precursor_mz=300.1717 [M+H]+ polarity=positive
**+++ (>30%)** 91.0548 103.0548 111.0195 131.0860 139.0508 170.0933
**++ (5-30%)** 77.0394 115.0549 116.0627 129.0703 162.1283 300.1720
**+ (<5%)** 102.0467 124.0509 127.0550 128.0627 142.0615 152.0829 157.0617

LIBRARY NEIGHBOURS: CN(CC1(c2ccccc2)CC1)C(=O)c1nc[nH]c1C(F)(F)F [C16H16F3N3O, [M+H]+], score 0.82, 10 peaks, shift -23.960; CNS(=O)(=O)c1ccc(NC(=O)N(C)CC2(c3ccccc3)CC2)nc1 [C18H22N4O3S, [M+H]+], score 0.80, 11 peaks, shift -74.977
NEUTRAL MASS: 299.1634
FORMULA: C17H21N3O2
PRECURSOR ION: C17H22N3O2+
FRAGMENTS: 170.0933 C7H12N3O2+; 139.0508 C6H7N2O2+; 131.0860 C10H11+; 111.0195 C4H3N2O2+; 91.0548 C7H7+
DIAGNOSTIC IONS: 77.0394 = phenyl
GROUPS: amide, benzene ring, pyrazole
SMILES: CCOc1cc(C(=O)N(C)CC2(c3ccccc3)CC2)n[nH]1
INSTRUMENT: Bruker timsTOF Pro 2
COLLISION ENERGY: 20/40/60 eV combined
CCS: 250.2
